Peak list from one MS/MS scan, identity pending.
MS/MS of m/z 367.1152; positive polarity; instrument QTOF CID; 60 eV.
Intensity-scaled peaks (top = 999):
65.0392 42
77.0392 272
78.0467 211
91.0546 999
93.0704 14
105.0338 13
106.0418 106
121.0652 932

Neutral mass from [M+H]+: 367.1152 - 1.0073 = 366.1079 Da.
Entry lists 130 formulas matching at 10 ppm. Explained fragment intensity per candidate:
C19H17F3O4 +0.1 ppm, 100%
C14H23O9P -0.1 ppm, 100%
C25H18OS +0.2 ppm, 100%
C17H22N2O3S2 +2.0 ppm, 100%
C18H10N10 -2.9 ppm, 100%
Candidates C17H22N2O3S2 and C18H10N10 explain the spectrum equally; C17H22N2O3S2 is correct (+2.0 ppm, RDBE 8).
Main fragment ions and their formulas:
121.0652 C8H9O+, loss of C9H14N2O2S2
106.0418 C7H6O+, loss of C10H17N2O2S2
91.0546 C7H7+, loss of C10H16N2O3S2; benzyl/tropylium
78.0467 C6H6+, loss of C11H17N2O3S2
77.0392 C6H5+, loss of C11H18N2O3S2; phenyl
65.0392 C5H5+, loss of C12H18N2O3S2
Fragmentation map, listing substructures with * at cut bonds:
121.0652 *Cc1cccc(OC)c1
106.0418 *c1cccc(OC)c1
91.0546 *Cc1cccc(*)c1
78.0467 *c1cccc(*)c1
Matched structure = N,N-diethyl-6-{[(3-methoxyphenyl)methyl]sulfanyl}pyridine-3-sulfonamide, C17H22N2O3S2, CCN(CC)S(=O)(=O)c1ccc(SCc2cccc(OC)c2)nc1
